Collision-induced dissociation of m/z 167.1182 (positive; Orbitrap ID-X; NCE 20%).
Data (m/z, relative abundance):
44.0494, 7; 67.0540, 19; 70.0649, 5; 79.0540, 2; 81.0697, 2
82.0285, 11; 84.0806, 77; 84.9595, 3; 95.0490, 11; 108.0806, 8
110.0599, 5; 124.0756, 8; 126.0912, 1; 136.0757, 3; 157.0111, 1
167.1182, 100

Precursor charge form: [M+H]+
Monoisotopic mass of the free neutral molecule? 166.1106
Parent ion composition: C9H15N2O+
Which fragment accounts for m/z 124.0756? C7H10NO+
Seeing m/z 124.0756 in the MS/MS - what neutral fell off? C2H5N
Which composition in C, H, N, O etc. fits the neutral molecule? C9H14N2O
Chemical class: Organonitrogen compounds / Amines
Connectivity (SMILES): Cc1cc(C2CCCN2C)on1
